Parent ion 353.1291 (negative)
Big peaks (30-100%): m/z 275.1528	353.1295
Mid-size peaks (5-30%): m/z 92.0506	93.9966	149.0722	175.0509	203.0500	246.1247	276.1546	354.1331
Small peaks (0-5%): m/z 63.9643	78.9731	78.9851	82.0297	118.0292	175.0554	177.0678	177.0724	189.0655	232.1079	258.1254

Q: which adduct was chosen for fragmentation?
[M-H]-
Neutral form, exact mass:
354.1362
Elemental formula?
C15H22N4O4S
Exercise: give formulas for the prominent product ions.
275.1528 C14H19N4O2-, 246.1247 C13H16N3O2-, 149.0722 C8H9N2O-, 118.0292 C7H4NO-, 93.9966 CH4NO2S-, 92.0506 C6H6N-, 78.9851 CH3O2S-, 78.9731 HNO2S-
Top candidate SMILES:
N(C(=O)CN1CCN(S(C)(=O)=O)CC1)c1cccc(C(=O)NC)c1
MS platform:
Bruker timsTOF Pro 2
Energy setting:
stepped 20/40/60 eV
Collision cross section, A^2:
184.2
